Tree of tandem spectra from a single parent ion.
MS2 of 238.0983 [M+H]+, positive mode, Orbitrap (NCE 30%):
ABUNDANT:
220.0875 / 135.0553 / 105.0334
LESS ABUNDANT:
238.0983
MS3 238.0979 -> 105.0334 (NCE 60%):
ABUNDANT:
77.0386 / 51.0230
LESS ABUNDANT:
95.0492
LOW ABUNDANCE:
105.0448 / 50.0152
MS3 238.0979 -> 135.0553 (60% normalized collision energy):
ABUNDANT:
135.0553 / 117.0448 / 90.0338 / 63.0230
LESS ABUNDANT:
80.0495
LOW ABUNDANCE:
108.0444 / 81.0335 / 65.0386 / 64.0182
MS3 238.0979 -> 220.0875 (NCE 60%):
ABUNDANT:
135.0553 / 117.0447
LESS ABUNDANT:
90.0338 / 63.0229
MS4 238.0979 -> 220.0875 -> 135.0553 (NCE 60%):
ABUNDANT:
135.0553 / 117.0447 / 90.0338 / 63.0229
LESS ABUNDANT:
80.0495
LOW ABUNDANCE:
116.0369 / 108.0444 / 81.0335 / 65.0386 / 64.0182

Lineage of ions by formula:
C14H12N3O+ -(C7H7N3)-> C7H5O+
C14H12N3O+ -(H2O)-> C14H10N3+
1. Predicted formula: C14H11N3O
2. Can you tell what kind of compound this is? Organoheterocyclic compounds / Pyrrolopyridines
3. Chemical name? OAC1
4. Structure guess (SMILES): O=C(Nc1cc2cc[nH]c2cn1)c1ccccc1
